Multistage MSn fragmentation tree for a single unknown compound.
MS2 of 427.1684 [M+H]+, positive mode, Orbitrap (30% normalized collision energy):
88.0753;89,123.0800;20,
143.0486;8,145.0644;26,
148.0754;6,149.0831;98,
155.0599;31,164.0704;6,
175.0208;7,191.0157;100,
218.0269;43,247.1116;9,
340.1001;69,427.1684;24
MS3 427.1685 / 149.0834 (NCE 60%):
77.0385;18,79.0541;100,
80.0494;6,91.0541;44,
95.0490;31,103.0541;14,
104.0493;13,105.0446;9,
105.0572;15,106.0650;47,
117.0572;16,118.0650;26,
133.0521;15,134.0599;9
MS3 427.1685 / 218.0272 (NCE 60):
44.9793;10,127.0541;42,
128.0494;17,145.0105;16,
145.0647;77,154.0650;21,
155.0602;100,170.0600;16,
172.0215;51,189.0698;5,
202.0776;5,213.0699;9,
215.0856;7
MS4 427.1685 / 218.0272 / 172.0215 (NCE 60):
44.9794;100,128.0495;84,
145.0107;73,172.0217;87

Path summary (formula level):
C23H27N2O4S+, minus C14H16NO3S gives C9H11NO+
C23H27N2O4S+, minus C12H19NO2 gives C11H8NO2S+, minus CH2O2 gives C10H6NS+
Question: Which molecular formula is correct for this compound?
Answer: C23H26N2O4S
Question: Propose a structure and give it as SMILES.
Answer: COc1cccc(C(CNS(=O)(=O)c2cccc3ccccc23)N2CCOCC2)c1
